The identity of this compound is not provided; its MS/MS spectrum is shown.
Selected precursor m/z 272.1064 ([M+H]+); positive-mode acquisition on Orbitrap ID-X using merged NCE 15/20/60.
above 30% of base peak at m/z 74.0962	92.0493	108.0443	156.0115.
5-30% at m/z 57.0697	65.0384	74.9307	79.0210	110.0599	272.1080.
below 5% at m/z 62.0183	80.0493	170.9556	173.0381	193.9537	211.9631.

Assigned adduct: [M+H]+. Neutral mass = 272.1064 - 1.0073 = 271.0991 Da.
Mass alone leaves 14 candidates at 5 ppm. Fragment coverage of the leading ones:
C11H17N3O3S +0.2 ppm, 95%
C9H11F2N7O -0.7 ppm, 92%
C19H13NO -2.2 ppm, 72%
Fragment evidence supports C11H17N3O3S and C9H11F2N7O equally; accepted formula C11H17N3O3S at +0.2 ppm with RDBE 5.
MS2 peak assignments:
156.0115 C6H6NO2S+, loss of C5H12N2O
92.0493 C6H6N+, loss of C5H12N2O3S
74.0962 C4H12N+, loss of C7H6N2O3S
57.0697 C4H9+, loss of C7H9N3O3S; butyl cation
State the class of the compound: Benzene and substituted derivatives / Benzenesulfonamides
Identity: Carbutamide, C11H17N3O3S, structure CCCCNC(=O)NS(=O)(=O)c1ccc(N)cc1.
